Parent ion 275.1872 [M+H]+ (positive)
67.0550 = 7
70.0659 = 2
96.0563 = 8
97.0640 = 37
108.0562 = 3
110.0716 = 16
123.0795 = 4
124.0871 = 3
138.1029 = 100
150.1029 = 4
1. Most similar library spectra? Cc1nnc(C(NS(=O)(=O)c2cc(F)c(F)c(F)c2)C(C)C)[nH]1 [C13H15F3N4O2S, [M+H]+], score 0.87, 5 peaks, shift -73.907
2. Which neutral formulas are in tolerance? C15H22N4O (+2.1 ppm), C12H23FN4O2 (-2.1 ppm), C13H27N2O2P (-4.0 ppm), C14H26O5 (+6.9 ppm), C8H19FN10 (+7.7 ppm); 8 CHNOPSFCl formulas within 10 ppm
3. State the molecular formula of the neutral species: C15H22N4O
4. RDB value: 7
5. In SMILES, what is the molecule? C1(CC(=O)N2CCCC(c3nncn3C)C2)C=CCC1
6. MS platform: Bruker timsTOF Pro 2
7. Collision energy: 60 eV
8. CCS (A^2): 165.3
